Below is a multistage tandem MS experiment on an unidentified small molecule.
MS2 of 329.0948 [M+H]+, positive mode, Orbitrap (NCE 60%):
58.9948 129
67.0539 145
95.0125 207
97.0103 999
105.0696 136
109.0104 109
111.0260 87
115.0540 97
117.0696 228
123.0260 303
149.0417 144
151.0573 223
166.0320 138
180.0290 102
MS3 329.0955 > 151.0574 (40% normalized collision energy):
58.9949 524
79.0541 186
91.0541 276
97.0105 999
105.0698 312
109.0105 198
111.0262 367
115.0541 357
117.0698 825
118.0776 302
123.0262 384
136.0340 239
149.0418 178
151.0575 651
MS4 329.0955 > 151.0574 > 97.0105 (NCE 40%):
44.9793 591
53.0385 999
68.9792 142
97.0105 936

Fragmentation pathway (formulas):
C17H17N2O3S+ -(C8H6N2O3)-> C9H11S+ -(C4H6)-> C5H5S+
- What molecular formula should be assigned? C17H16N2O3S
- SMILES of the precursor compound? O=C(c1cc(-c2ccco2)on1)N1CCC(c2cccs2)CC1
